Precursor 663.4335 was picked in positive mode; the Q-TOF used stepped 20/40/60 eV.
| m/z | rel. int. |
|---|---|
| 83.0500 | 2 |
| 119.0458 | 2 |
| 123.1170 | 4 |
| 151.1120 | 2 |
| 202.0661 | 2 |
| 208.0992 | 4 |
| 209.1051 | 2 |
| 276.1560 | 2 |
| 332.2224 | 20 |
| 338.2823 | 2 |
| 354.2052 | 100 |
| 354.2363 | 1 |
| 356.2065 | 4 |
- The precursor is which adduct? [2M+H]+
- What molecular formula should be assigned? C20H29NO3
- What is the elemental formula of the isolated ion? C40H59N2O6+
- Assign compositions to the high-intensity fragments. 332.2224 C20H30NO3+; 123.1170 C9H15+
- How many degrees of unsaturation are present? 7
- Can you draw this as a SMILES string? COc1ccc(CCNC(=O)C2C(C=C(C)C)C2(C)C)cc1OC
- Proposed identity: N-[2-(3,4-dimethoxyphenyl)ethyl]-2,2-dimethyl-3-(2-methylprop-1-en-1-yl)cyclopropane-1-carboxamide
